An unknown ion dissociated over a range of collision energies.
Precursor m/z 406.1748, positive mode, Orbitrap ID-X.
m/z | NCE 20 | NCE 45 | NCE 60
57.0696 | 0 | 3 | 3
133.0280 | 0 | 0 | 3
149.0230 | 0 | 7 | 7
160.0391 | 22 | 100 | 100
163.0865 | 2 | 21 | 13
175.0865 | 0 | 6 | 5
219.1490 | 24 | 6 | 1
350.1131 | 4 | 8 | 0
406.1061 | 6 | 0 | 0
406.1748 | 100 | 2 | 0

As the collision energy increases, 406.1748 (C23H24N3O4+) gives way to 160.0391 (C9H6NO2+) as the dominant ion.
Ionization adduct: [M+H]+
Main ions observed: 219.1490 C13H19N2O+, 163.0865 C9H11N2O+, 160.0391 C9H6NO2+
Identify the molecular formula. C23H23N3O4
SMILES: CC(C)CN1C(=O)CCc2cc(NC(=O)CN3C(=O)c4ccccc4C3=O)ccc21
